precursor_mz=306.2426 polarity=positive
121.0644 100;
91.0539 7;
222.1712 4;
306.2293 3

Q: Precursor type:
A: [M+H]+
Q: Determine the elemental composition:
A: C19H31NO2
Q: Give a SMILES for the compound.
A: COc1ccc(CNC2CC(C(C)C)OC(C(C)C)C2)cc1
Q: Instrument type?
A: Orbitrap ID-X
Q: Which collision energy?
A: 30% (normalized)
